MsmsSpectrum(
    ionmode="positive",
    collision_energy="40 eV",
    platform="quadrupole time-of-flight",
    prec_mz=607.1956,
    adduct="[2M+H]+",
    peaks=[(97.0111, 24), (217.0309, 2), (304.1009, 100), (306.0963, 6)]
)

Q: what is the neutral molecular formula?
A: C16H17NO3S
Q: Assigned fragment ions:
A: 304.1009 C16H18NO3S+; 97.0111 C5H5S+
Q: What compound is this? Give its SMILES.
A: N1(C(=O)c2cccc(OCc3cccs3)c2)CCC(O)C1
